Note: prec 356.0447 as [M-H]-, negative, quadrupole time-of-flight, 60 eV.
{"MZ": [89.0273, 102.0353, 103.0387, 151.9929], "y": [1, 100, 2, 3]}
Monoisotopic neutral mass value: 357.0516
Suggest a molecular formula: C17H12ClN3O4
Give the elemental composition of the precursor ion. C17H11ClN3O4-
Identify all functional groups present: carboxylic acid; amide; benzene ring; aryl chloride
Canonical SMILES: Cn1nc(C(=O)Nc2cc(C(=O)O)ccc2Cl)c2ccccc2c1=O
